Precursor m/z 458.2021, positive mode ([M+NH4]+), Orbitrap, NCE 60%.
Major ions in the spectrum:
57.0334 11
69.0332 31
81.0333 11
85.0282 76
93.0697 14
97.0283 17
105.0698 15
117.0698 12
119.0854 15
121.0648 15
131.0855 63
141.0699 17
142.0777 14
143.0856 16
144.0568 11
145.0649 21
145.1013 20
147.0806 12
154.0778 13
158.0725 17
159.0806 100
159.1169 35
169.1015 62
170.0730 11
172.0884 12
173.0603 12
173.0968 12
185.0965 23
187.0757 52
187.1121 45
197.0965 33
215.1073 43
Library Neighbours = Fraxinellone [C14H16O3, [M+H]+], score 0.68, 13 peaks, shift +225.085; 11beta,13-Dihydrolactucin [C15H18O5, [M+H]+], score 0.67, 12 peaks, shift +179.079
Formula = C21H28O10
Class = Organooxygen compounds / Carbohydrates and carbohydrate conjugates
Np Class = Terpenoids / Sesquiterpenoids / Guaiane sesquiterpenoids
Smiles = CC1=C2C(=O)C=C(COC3OC(CO)C(O)C(O)C3O)C2C2OC(=O)C(C)C2C(O)C1
Name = Cichorioside B
Main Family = Asteraceae
